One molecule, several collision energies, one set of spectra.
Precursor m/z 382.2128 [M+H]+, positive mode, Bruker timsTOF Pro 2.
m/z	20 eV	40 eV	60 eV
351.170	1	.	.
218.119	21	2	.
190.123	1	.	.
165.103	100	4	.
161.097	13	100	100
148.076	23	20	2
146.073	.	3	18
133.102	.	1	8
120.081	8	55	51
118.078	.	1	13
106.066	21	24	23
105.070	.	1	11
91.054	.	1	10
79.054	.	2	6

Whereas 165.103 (C9H13N2O+) is the most intense fragment under gentle conditions, 161.097 (C11H13O+) prevails under harsh ones.
{"fragments": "218.119 C13H16NO2+; 165.103 C9H13N2O+; 161.097 C11H13O+; 148.076 C9H10NO+; 120.081 C8H10N+; 118.078 C9H10+; 106.066 C7H8N+", "formula": "C22H27N3O3", "smiles": "CNC(=O)C(NC(=O)CNC(=O)c1ccc(C(C)(C)C)cc1)c1ccccc1"}
